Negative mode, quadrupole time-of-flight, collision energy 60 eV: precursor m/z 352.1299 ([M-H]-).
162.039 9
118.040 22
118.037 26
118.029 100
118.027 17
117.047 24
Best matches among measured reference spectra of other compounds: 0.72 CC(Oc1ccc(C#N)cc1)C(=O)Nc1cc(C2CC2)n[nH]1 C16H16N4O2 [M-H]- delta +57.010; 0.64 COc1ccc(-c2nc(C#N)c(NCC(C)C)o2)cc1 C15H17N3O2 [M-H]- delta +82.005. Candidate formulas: C19H19N3O4 (-1.1 ppm), C12H21F6N3S (+3.2 ppm), C15H25ClFNO5 (-9.5 ppm); 66 CHNOPSFCl formulas within 10 ppm. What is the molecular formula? C19H19N3O4. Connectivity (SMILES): COc1ccc(CCNC(=O)COc2ccc(-c3nnco3)cc2)cc1. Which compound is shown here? N-[2-(4-methoxyphenyl)ethyl]-2-[4-(1,3,4-oxadiazol-2-yl)phenoxy]acetamide.
